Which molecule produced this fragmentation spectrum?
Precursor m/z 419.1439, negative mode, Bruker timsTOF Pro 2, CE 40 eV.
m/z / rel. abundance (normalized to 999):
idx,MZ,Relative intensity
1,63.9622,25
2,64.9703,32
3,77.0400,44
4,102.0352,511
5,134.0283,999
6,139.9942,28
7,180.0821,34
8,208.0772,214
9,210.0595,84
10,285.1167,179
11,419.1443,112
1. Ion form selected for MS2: [M-H]-
2. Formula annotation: C24H24N2O3S
3. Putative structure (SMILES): O=S(=O)(c1cccc(C(=O)NC(c2ccccc2)c2ccccc2)c1)N1CCCC1
